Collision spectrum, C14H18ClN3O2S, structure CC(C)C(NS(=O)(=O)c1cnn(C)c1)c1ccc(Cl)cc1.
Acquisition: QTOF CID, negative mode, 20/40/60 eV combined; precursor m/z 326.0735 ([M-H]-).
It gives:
Abundant	326.0743	145.0076	81.0460	283.0196
Ion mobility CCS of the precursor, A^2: 171.9
